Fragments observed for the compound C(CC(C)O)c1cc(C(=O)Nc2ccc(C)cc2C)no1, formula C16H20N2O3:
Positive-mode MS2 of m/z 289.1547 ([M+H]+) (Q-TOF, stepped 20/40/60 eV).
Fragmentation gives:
tall, 30-100%: 120.082,124.077,148.077,168.066. medium, 5-30%: 68.013,77.039,79.054,103.055,105.070,106.065,145.076,174.079,189.103,215.082,271.144,289.155.
CCS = 174.4
